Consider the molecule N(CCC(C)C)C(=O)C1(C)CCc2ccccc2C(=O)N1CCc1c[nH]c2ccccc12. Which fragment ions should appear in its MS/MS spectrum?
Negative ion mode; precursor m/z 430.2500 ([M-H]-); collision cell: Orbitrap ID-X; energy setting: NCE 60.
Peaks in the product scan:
| m/z | интенсивность |
| :--- | :--- |
| 41.9980 | 58 |
| 142.0652 | 17 |
| 142.1226 | 20 |
| 144.0447 | 76 |
| 145.0526 | 13 |
| 146.0601 | 21 |
| 156.0811 | 30 |
| 157.0650 | 20 |
| 172.0759 | 100 |
| 174.0914 | 74 |
| 183.1128 | 80 |
| 287.1756 | 50 |
